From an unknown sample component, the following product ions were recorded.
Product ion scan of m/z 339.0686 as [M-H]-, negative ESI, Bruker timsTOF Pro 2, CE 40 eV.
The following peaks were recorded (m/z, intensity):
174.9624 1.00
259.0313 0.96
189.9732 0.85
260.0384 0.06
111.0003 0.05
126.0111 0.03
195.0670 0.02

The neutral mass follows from [M-H]- as 339.0686 + 1.0073 = 340.0759 Da.
Exam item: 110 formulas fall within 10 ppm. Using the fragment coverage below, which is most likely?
C13H17N4O3PS -0.1 ppm, 100%
C14H17ClN4O2S -0.6 ppm, 100%
C13H19Cl2FN2O3 +0.6 ppm, 100%
Coverage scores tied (C14H17ClN4O2S, C13H17N4O3PS); formula set to C14H17ClN4O2S (-0.6 ppm, RDBE 8).
So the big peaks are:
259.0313 C10H12ClN2O2S-, loss of C4H4N2
189.9732 C6H5ClNO2S-, loss of C8H11N3
174.9624 C6H4ClO2S-, loss of C8H12N4
111.0003 C6H4Cl-, loss of C8H12N4O2S
Observed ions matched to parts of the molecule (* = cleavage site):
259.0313 *N1CCN(S(=O)(=O)c2cccc(Cl)c2)CC1
189.9732 *N(*)S(=O)(=O)c1cccc(Cl)c1
174.9624 *S(=O)(=O)c1cccc(Cl)c1
111.0003 *c1cccc(Cl)c1
So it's O=S(=O)(c1cccc(Cl)c1)N1CCN(Cc2cnc[nH]2)CC1, which fits C14H17ClN4O2S.
